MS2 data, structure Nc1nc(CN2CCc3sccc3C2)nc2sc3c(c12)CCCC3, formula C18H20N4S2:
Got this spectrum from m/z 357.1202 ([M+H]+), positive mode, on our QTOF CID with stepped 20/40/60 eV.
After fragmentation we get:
160.0224, 7% | 176.0537, 5% | 177.0495, 4% | 189.0491, 4% | 190.0453, 2% | 191.0644, 6% | 201.0489, 8% | 203.0515, 3% | 218.0755, 100% | 220.0730, 7% | 247.1020, 55% | 357.1210, 70%
